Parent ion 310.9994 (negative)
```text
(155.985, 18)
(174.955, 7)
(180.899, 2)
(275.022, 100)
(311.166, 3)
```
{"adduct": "[M+Cl]-", "formula": "C13H9ClN2O3", "class": "Nitrobenzenes", "smiles": "O=[N+]([O-])c1ccc(Cl)c(C(=O)Nc2ccccc2)c1", "instrument": "Orbitrap ID-X", "collision_energy": "NCE 15"}
